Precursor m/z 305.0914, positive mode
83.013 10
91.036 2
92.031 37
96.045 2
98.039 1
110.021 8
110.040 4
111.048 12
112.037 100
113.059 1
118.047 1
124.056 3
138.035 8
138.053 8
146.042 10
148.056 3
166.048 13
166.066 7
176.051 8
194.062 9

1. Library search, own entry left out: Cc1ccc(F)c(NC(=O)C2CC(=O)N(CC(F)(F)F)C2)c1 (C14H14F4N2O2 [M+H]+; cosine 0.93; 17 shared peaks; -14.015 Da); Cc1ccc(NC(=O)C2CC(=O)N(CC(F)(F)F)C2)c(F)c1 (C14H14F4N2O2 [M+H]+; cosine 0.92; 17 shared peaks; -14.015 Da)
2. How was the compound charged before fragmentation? [M+H]+
3. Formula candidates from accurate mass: C13H12F4N2O2 (+2.1 ppm), C12H23Cl2FOS (+3.5 ppm), C9H20O9S (+4.3 ppm), C9H19F2N2O3PS (+6.3 ppm); 61 CHNOPSFCl formulas within 10 ppm
4. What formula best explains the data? C13H12F4N2O2
5. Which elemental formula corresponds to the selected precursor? C13H13F4N2O2+
6. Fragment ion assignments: 194.062 C10H9FNO2+, 166.048 C6H7F3NO+, 146.042 C6H6F2NO+, 112.037 C3H5F3N+, 111.048 C6H6FN+, 110.021 C3H3F3N+, 92.031 C3H4F2N+, 83.013 C4H3O2+
7. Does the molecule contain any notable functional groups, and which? amide; lactam; benzene ring; trifluoromethyl; aryl fluoride
8. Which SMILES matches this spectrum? c1(F)ccccc1NC(=O)C1CC(=O)N(CC(F)(F)F)C1
9. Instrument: Bruker timsTOF Pro 2
10. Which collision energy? 40 eV
11. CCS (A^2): 165.4
